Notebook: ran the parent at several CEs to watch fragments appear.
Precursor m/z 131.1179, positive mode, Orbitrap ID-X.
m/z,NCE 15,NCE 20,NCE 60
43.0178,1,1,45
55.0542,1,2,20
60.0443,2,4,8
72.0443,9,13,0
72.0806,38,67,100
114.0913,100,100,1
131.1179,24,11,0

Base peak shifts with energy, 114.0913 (C6H12NO+) first, then 72.0806 (C4H10N+) at the top of the ramp.
1. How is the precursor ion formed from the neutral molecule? [M+H]+
2. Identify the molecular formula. C6H14N2O
3. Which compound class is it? Organic acids and derivatives > Carboximidic acids and derivatives > Carboximidic acids
4. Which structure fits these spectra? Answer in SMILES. CC(=O)NCCCCN
5. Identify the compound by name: N-(4-aminobutyl)acetamide
6. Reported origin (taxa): Homo sapiens
